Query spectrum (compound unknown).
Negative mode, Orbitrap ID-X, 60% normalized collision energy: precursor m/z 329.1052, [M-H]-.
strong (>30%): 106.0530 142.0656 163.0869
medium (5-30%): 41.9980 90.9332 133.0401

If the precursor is [M-H]-, then M = 329.1052 + 1.0073 = 330.1125 Da.
Formula: C18H19ClN2O2, -3.1 ppm, RDBE 10 (one of 34 candidates at 5 ppm).
How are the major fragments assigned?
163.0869 C9H11N2O-, loss of C9H7ClO
133.0401 C7H5N2O-, loss of C11H13ClO
106.0530 C6H6N2-, loss of C12H12ClO2
41.9980 CNO-, loss of C17H18ClNO; cyanate
Matched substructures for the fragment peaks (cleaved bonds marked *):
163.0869 *Nc1ccc(NC(=O)CC)cc1
106.0530 *Nc1ccc(N*)cc1
Compound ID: 3-(2-chlorophenyl)-N-[4-(propionylamino)phenyl]propanamide; molecular formula C18H19ClN2O2; SMILES C(CC(=O)Nc1ccc(NC(=O)CC)cc1)c1ccccc1Cl
